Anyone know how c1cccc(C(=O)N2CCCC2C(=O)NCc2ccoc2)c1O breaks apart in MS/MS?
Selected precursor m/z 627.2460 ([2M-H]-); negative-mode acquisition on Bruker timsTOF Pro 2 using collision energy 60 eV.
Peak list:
Tall [>30%]: 114.056 190.087 [C11H12NO2-] 193.098 [C10H13N2O2-] 216.067 [C12H10NO3-] 313.120 [C17H17N2O4-] | Medium [5-30%]: 118.028 [C7H4NO-] 172.076 [C11H10NO-] | Short [<5%]: 188.070 [C11H10NO2-]
